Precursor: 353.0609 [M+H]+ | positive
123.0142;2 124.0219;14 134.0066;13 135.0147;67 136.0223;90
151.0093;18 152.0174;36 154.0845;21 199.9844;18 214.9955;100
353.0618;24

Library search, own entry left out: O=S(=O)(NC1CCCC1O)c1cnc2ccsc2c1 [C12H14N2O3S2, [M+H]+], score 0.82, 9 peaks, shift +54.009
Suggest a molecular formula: C13H15F3N2O2S2
Which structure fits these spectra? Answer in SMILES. CCC(CNS(=O)(=O)c1cnc2ccsc2c1)CC(F)(F)F
MS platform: Bruker timsTOF Pro 2
CE: 40 eV
CCS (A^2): 173.1
